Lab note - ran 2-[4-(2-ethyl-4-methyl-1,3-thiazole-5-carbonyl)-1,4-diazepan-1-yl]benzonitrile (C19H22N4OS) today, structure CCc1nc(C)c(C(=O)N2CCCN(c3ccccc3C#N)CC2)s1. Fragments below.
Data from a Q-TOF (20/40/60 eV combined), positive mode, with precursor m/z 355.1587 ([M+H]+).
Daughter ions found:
70.995,"12"; 126.038,"43"; 131.062,"3"; 145.077,"5"; 154.033,"100"; 156.030,"5"; 200.083,"8"; 228.114,"9"; 355.160,"55"
Collision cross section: 180.9
